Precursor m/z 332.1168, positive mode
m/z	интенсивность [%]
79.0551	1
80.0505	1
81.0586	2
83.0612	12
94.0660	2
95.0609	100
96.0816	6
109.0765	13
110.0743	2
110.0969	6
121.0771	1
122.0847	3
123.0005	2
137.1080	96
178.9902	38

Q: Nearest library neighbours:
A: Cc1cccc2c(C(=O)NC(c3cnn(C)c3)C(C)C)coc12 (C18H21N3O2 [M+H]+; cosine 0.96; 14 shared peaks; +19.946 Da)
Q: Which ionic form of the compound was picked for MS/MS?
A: [M+H]+
Q: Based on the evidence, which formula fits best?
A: C17H18ClN3O2
Q: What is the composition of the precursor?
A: C17H19ClN3O2+
Q: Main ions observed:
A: 178.9902 C9H4ClO2+; 137.1080 C8H13N2+; 95.0609 C5H7N2+
Q: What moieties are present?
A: amide; benzene ring; furan; pyrazole; aryl chloride
Q: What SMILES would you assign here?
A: CC(C)C(NC(=O)c1c(Cl)oc2ccccc12)c1cnn(C)c1
Q: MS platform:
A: Bruker timsTOF Pro 2
Q: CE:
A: 40 eV
Q: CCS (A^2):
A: 184.1
